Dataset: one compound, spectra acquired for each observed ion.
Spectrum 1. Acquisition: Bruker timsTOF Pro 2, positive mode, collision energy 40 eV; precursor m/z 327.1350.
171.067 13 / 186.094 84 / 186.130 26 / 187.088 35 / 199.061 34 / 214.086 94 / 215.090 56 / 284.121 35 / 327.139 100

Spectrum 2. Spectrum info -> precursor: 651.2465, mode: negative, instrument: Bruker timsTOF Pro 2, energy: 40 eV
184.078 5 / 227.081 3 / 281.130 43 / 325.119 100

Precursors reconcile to 326.1277 from 327.1350 as [M+H]+, 326.1269 from 651.2465 as [2M-H]-.
FORMULA: C18H18N2O4
FRAGMENTS: from the [M+H]+ precursor, 284.121 C16H16N2O3+, 187.088 C11H11N2O+, 186.094 C12H12NO+
SMILES: COc1ccc(-c2cncc(C(=O)N3CCC(C(=O)O)C3)c2)cc1
